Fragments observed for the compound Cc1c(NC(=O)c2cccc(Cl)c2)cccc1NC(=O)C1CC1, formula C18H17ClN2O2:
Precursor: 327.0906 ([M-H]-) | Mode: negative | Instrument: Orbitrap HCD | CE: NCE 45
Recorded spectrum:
<mz>41.9980 85.0289 111.0000 147.0556 154.9898 171.0919 172.0760 197.0711 215.0815 241.0527 309.0790 327.0896</mz>
<relInt>0.04 0.04 0.03 0.26 0.03 0.03 0.04 0.11 1.00 0.06 0.19 0.22</relInt>
<ion>"CNO-" "" "C6H4Cl-" "C8H7N2O-" "" "C11H11N2-" "C11H10NO-" "C12H9N2O-" "C12H11N2O2-" "C14H10ClN2-" "C18H14ClN2O-" "C18H16ClN2O2-"</ion>
